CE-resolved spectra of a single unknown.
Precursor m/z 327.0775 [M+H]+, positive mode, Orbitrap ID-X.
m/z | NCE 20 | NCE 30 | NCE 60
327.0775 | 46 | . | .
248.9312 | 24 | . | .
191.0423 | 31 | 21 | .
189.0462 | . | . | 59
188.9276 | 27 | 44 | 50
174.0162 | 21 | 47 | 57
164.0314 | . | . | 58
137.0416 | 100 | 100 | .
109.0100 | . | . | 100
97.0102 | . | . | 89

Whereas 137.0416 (C8H9S+) is the most intense fragment under gentle conditions, 109.0100 (C6H5S+) prevails under harsh ones.
Question: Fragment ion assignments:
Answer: 191.0423 C7H6F3N2O+, 174.0162 C7H3F3NO+, 137.0416 C8H9S+, 109.0100 C6H5S+, 97.0102 C5H5S+
Question: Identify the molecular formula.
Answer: C15H13F3N2OS
Question: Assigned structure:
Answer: O=C(NCC1(c2ccsc2)CC1)c1ccc(C(F)(F)F)nc1
